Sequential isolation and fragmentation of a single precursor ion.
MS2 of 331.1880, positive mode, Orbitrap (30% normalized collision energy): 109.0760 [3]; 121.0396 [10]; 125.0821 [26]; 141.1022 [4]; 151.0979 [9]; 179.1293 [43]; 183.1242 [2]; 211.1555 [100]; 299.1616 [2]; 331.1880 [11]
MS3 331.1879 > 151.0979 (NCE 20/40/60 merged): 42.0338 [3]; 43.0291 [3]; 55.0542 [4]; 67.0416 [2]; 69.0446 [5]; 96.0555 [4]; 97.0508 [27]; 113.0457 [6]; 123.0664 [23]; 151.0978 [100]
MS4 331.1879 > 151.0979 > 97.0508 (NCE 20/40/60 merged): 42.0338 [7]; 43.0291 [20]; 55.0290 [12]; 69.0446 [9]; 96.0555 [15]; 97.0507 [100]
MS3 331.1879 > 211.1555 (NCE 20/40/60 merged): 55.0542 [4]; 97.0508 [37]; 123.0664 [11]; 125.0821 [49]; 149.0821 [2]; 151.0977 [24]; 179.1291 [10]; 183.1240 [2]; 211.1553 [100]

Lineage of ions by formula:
C16H23N6O2+ -(C9H12N2O2)-> C7H11N4+ -(C4H6)-> C3H5N4+
C16H23N6O2+ -(C6H4N2O)-> C10H19N4O+
{"adduct": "[M+H]+", "formula": "C16H22N6O2", "smiles": "c1ccnc(NC(=O)c2nnc(N3CCC(OC)CC3)n2CC)c1"}
